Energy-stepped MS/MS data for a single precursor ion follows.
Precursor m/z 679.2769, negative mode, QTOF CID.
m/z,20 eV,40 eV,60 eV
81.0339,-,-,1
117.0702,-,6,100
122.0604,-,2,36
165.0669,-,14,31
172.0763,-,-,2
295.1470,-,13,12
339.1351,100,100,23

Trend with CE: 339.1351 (C19H19N2O4-) dominant early, 117.0702 (C9H9-) dominant late.
How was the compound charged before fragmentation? [2M-H]-. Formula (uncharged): C19H20N2O4. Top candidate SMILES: Cc1nc(C2CC2)oc1C(=O)N1CC(C(=O)O)C(c2ccccc2)C1.
